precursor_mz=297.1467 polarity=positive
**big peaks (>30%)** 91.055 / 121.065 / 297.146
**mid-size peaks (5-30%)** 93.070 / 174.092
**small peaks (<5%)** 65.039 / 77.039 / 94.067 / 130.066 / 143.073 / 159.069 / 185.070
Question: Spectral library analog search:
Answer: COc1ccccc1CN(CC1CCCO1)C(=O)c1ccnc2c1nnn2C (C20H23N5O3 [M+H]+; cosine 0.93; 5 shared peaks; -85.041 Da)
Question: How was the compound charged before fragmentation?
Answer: [M+H]+
Question: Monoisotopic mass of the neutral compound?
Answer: 296.1386
Question: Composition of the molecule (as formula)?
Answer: C15H16N6O
Question: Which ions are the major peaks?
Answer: 174.092 C11H12NO+, 121.065 C8H9O+, 93.070 C7H9+, 91.055 C7H7+
Question: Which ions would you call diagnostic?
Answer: 91.055 = benzyl/tropylium; 77.039 = phenyl
Question: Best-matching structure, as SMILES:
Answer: COc1ccccc1CN(c1ccc2nnnn2n1)C1CC1
Question: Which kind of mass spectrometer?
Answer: Bruker timsTOF Pro 2
Question: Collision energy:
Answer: 20/40/60 eV combined
